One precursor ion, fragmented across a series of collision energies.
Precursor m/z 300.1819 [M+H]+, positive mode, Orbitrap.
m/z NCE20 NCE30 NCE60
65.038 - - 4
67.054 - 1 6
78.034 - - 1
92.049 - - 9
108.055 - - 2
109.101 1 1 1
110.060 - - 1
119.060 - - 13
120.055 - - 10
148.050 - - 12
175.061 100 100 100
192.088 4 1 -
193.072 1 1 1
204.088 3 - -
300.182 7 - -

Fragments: 175.061 C8H7N4O+; 148.050 C7H6N3O+
Formula: C16H21N5O
Smiles: Cn1ccc(-c2[nH]ncc2C(=O)NC2CC23CCCCC3)n1
